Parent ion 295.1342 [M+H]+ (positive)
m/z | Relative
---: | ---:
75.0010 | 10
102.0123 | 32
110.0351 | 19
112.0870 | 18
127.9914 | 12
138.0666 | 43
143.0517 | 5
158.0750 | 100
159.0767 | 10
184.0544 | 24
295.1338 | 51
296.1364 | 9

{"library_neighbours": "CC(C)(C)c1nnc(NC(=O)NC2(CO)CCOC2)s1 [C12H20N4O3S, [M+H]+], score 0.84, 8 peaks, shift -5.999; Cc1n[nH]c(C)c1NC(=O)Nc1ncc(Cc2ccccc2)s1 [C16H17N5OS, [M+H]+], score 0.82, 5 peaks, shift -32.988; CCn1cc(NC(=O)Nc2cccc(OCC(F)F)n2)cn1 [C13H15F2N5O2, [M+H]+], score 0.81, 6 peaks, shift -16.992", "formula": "C12H18N6OS", "fragments": "184.0544 C7H10N3OS+; 158.0750 C6H12N3S+; 138.0666 C6H8N3O+; 110.0351 C4H4N3O+; 102.0123 C2H4N3S+", "groups": "urea, pyrazole", "smiles": "CCn1cc(NC(=O)Nc2nnc(C(C)(C)C)s2)cn1", "instrument": "Bruker timsTOF Pro 2", "collision_energy": "stepped 20/40/60 eV", "ccs": "175.3"}
